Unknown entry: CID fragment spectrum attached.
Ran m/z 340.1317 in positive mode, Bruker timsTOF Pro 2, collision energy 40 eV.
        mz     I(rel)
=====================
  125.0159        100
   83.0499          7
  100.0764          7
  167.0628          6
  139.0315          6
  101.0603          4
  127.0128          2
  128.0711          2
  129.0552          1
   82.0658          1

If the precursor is [M+H]+, then M = 340.1317 - 1.0073 = 339.1244 Da.
Of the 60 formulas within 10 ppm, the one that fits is C17H22ClNO4 (+2.0 ppm, RDBE 7).
Consistent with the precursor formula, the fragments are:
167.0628 C10H12Cl+, loss of C7H11NO4
125.0159 C7H6Cl+, loss of C10H17NO4; chlorobenzyl
101.0603 C5H9O2+, loss of C12H14ClNO2
100.0764 C5H10NO+, loss of C12H13ClO3
83.0499 C5H7O+, loss of C12H16ClNO3
Substructures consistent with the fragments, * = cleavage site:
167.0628 *C(c1ccc(Cl)cc1)C(C)C
125.0159 *C(*)c1ccc(Cl)cc1
101.0603 *CC(C)C(*)C(=O)O
100.0764 *C(=O)NC(*)C(C)C
The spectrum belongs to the C17H22ClNO4 compound CC(C)C(NC(=O)C1CC(C)C(C(=O)O)O1)c1ccc(Cl)cc1.
Stereochemistry: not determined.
